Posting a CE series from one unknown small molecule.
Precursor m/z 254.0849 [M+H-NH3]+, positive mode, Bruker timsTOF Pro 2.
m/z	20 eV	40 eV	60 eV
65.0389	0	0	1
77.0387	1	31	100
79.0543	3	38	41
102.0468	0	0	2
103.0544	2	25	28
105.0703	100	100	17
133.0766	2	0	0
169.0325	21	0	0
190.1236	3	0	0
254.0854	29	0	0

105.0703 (C8H9+) is most intense at low collision energy but is overtaken by 77.0387 (C6H5+) at high collision energy.
Main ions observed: 169.0325 C8H9O2S+, 105.0703 C8H9+, 103.0544 C8H7+, 77.0387 C6H5+
Candidate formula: C12H18N2O3S
Report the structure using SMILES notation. Cc1ccc(C)c(S(=O)(=O)NCCCC(N)=O)c1
Known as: 4-(2,5-dimethylbenzenesulfonamido)butanamide
